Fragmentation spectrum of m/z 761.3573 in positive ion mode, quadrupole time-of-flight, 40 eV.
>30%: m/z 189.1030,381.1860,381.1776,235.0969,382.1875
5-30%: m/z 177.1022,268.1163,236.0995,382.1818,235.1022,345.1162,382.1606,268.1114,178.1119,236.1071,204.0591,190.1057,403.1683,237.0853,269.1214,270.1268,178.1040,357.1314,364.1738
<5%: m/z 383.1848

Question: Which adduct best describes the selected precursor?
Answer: [2M+H]+
Question: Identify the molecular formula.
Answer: C22H24N2O4
Question: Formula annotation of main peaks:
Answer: 189.1030 C11H13N2O+; 178.1119 C10H14N2O+; 177.1022 C10H13N2O+
Question: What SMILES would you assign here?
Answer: CC1(C)Cc2cccc(OCC(=O)Nc3cccc(N4CCCC4=O)c3)c2O1
